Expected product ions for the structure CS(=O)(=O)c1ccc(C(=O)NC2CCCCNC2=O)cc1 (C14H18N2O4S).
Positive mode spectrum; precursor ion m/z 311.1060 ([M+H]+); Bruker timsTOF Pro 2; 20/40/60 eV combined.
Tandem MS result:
# m/z	rel. int.	ion
293.0966	1.00	C14H17N2O3S+
183.0115	0.79	C8H7O3S+
311.1071	0.66	C14H19N2O4S+
121.0292	0.56	C7H5O2+
84.0810	0.53	C5H10N+
112.0760	0.15	C6H10NO+
93.0337	0.14	C6H5O+
182.0287	0.11	C8H8NO2S+
92.0257	0.03	C6H4O+
104.0262	0.03	C7H4O+
265.1010	0.03	C13H17N2O2S+
266.0895	0.02
